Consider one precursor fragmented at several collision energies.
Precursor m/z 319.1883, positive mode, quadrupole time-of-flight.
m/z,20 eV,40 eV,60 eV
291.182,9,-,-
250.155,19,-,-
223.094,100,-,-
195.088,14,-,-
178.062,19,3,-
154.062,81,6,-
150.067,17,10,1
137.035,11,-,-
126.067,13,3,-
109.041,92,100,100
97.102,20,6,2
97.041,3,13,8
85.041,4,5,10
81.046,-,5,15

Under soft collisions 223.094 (C8H11N6O2+) leads; under hard collisions 109.041 (C5H5N2O+) leads.
Q: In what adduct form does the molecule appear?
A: [M+H]+
Q: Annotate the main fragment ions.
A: 223.094 C8H11N6O2+; 150.067 C7H8N3O+; 126.067 C5H8N3O+; 109.041 C5H5N2O+; 97.102 C7H13+; 97.041 C4H5N2O+; 81.046 C4H5N2+
Q: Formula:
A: C15H22N6O2
Q: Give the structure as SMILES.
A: c1(C)nnc(Cn2nnc(C(=O)NC(C)C3CCCC3)c2C)o1
